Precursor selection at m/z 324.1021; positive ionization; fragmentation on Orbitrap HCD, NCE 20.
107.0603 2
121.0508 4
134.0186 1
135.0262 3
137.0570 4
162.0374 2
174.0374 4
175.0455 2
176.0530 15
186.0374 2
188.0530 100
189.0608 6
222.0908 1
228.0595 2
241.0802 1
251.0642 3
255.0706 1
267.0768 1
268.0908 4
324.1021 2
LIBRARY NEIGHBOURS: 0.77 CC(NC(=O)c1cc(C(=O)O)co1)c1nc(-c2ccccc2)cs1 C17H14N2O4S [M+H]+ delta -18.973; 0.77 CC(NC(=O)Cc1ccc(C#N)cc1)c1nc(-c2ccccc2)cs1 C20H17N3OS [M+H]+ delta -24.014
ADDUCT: [M+H]+
FORMULA: C15H13N7S
PRECURSOR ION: C15H14N7S+
RDBE: 13
SMILES: c1ccc(-c2csc(CCNc3ccc4nnnn4n3)n2)cc1
NAME: N-[2-(4-phenyl-1,3-thiazol-2-yl)ethyl]tetraazolo[1,5-b]pyridazin-6-amine
